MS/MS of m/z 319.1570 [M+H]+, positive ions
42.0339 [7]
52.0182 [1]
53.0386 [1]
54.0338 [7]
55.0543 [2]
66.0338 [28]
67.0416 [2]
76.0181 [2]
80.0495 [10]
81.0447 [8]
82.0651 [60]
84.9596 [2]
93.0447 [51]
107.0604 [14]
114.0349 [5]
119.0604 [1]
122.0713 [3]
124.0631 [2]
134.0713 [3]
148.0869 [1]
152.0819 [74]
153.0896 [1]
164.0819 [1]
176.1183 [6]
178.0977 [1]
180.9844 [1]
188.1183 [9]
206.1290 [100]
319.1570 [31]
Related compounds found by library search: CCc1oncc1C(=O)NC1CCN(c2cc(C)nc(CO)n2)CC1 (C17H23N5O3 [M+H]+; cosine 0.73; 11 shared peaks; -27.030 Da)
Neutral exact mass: 318.1492
Write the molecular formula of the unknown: C16H19FN4O2
Determine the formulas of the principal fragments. 206.1290 C11H16N3O+, 152.0819 C7H10N3O+, 93.0447 C5H5N2+, 82.0651 C5H8N+, 66.0338 C4H4N+
Which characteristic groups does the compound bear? alcohol; pyridine; piperidine; pyrimidine; aryl fluoride
Propose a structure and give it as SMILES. Cc1cc(N2CCC(Oc3ncccc3F)CC2)nc(CO)n1
Instrument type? Orbitrap ID-X, MSn scans merged into one pseudo-MS2
CE: NCE 20/30/40/60 merged
